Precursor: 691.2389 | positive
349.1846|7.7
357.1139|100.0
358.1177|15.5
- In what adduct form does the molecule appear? [2M+Na]+
- MONOISOTOPIC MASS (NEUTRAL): 334.1241
- Molecular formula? C16H16F2N4O2
- Which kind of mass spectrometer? Bruker timsTOF Pro 2
- Energy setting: 20 eV
- Collision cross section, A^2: 256.1
